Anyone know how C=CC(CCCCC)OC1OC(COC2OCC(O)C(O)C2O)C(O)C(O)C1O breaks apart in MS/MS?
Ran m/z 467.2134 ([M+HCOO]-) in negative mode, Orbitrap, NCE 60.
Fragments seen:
30-100% | 44.9979 [CHO2-]; 59.0135 [C2H3O2-]; 71.0135 [C3H3O2-]; 73.0292 [C3H5O2-]; 85.0292 [C4H5O2-]; 101.0242 [C4H5O3-]; 113.0242 [C5H5O3-]
5-30% | 55.0186 [C3H3O-]; 57.0343 [C3H5O-]; 83.0136 [C4H3O2-]; 95.0136 [C5H3O2-]; 99.0085 [C4H3O3-]
